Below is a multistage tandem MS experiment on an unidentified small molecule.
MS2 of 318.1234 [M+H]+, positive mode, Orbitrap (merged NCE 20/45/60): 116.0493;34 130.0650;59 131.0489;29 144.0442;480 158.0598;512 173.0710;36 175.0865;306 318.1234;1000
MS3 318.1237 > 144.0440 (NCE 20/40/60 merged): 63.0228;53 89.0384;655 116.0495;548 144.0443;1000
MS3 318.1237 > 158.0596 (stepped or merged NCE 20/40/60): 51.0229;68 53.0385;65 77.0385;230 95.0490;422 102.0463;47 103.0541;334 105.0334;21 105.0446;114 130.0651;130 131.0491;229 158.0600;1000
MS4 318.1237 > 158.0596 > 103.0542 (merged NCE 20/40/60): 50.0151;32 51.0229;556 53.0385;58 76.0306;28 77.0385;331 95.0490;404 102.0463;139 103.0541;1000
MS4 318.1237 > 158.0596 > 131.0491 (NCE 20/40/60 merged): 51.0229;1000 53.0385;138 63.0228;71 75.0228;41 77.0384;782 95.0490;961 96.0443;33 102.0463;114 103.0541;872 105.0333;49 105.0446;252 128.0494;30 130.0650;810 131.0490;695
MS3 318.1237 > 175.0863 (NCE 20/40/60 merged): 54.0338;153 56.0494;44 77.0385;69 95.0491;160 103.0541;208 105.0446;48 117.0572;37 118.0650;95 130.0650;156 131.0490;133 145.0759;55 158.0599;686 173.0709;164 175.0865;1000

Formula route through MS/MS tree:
C19H16N3O2+ -(C10H10N2O)-> C9H6NO+
C19H16N3O2+ -(C9H8N2O)-> C10H8NO+ -(C2HNO)-> C8H7+
C19H16N3O2+ -(C9H8N2O)-> C10H8NO+ -(CHN)-> C9H7O+
C19H16N3O2+ -(C9H5NO)-> C10H11N2O+
FORMULA: C19H15N3O2
SMILES: O=C(NCc1ccc(-c2ccoc2)nc1)c1c[nH]c2ccccc12
